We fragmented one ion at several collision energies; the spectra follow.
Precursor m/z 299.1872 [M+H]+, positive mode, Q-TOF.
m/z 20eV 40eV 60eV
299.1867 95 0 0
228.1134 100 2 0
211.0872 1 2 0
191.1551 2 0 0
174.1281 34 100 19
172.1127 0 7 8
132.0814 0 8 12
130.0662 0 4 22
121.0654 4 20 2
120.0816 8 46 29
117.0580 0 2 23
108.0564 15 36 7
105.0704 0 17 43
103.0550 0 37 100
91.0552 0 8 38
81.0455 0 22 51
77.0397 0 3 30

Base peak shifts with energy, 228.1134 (C13H14N3O+) first, then 103.0550 (C8H7+) at the top of the ramp.
FRAGMENTS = 228.1134 C13H14N3O+, 174.1281 C12H16N+, 132.0814 C9H10N+, 130.0662 C9H8N+, 120.0816 C8H10N+, 117.0580 C8H7N+, 108.0564 C5H6N3+, 105.0704 C8H9+
FORMULA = C17H22N4O
SMILES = O=C(Cc1ccn[nH]1)NC(CN1CCCC1)c1ccccc1
